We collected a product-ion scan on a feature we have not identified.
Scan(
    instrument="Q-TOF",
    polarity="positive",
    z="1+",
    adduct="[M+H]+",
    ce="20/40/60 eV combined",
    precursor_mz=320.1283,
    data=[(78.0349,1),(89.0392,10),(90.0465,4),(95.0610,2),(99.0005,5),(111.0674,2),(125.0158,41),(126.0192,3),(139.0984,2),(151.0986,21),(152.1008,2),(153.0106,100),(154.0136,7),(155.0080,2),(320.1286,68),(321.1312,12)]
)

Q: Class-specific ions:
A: 125.0158 = chlorobenzyl
Q: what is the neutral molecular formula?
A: C15H18ClN5O
Q: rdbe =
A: 9
Q: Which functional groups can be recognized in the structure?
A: amide; aniline nitrogen; benzene ring; pyrrolidine; aryl chloride
Q: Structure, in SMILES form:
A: Cc1ccc(C(=O)N2CCCC2c2nc(N)n(C)n2)c(Cl)c1
